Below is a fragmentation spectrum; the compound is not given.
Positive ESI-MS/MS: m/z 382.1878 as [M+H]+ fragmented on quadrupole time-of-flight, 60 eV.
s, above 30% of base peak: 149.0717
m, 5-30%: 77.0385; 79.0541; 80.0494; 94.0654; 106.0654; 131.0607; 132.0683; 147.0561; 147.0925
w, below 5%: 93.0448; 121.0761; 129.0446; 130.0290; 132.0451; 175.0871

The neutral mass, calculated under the [M+H]+ assumption, is 382.1878 - 1.0073 = 381.1805 Da.
Formula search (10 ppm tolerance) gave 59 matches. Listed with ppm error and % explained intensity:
C20H23N5O3 +1.1 ppm, 100%
C18H25F2N5S +1.7 ppm, 100%
C17H24FN5O4 -1.9 ppm, 100%
C18H28N3O4P -3.2 ppm, 100%
Candidate C20H23N5O3 preferred (+1.1 ppm, RDBE 12); candidates such as C18H25F2N5S achieve the same coverage only with more heteroatom kinds.
Major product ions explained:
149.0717 C8H9N2O+, loss of C12H15N3O2
147.0925 C9H11N2+, loss of C11H13N3O3
147.0561 C8H7N2O+, loss of C12H17N3O2
132.0683 C8H8N2+, loss of C12H16N3O3
131.0607 C8H7N2+, loss of C12H17N3O3
106.0654 C7H8N+, loss of C13H16N4O3
77.0385 C6H5+, loss of C14H19N5O3; phenyl
Fragment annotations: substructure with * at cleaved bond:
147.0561 *c1nc2ccccc2c(=O)[nH]1
The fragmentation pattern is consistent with CC1Cc2c(nn(C)c2C(=O)N(C)Cc2nc3ccccc3c(=O)[nH]2)C(C)O1, formula C20H23N5O3.
